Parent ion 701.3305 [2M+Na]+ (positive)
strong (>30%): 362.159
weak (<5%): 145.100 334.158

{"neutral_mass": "339.1695", "formula": "C18H21N5O2", "rdbe": "11", "smiles": "CC1(C(=O)N2CC(n3cc(C(N)=O)nn3)C2)CCCc2ccccc21", "instrument": "Bruker timsTOF Pro 2", "collision_energy": "20/40/60 eV combined", "ccs": "260.7"}
